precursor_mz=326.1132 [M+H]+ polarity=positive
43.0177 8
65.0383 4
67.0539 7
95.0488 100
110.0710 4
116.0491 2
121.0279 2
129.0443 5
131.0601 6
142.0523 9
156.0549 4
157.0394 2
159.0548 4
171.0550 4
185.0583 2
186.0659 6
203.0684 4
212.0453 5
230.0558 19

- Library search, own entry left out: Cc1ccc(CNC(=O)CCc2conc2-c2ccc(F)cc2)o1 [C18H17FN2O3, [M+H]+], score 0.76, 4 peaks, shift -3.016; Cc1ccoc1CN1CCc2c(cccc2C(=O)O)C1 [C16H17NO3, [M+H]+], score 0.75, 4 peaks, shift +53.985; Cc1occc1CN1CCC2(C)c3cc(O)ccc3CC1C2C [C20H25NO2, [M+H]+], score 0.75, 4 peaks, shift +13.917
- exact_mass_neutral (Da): 325.1063
- Candidate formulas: C9H19N5O6S (+1.0 ppm), C17H15N3O4 (-1.0 ppm), C7H19ClF3N7S (-1.2 ppm), C12H24ClN3OS2 (+3.0 ppm), C10H12FN9O3 (+3.7 ppm); 29 CHNOPSFCl formulas within 5 ppm
- Determine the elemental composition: C17H15N3O4
- Looking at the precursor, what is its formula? C17H16N3O4+
- Top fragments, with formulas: 230.0558 C11H8N3O3+, 212.0453 C11H6N3O2+, 186.0659 C10H8N3O+, 171.0550 C10H7N2O+, 142.0523 C9H6N2+, 95.0488 C6H7O+, 67.0539 C5H7+, 43.0177 C2H3O+
- Functional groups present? carboxylic acid; amide; benzene ring; furan; pyrazole
- Elucidated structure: Cc1ccc(CC(=O)Nc2cccc(-n3ccc(C(=O)O)n3)c2)o1
- Instrument: Orbitrap ID-X
- Collision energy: NCE 60
